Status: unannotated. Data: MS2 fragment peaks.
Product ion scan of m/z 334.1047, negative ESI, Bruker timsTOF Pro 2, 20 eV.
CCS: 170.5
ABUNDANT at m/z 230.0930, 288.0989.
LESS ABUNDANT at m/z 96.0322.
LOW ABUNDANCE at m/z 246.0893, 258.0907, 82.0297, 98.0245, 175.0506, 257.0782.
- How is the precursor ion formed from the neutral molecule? [M+HCOO]-
- Exact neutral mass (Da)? 289.1063
- What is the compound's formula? C14H15N3O4
- What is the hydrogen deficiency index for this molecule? 9
- functional_groups: amide; benzene ring
- Structure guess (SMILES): Cc1cc(OCC(=O)NCc2cccc(C(N)=O)c2)no1
- Exam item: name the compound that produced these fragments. 3-({2-[(5-methyl-1,2-oxazol-3-yl)oxy]acetamido}methyl)benzamide
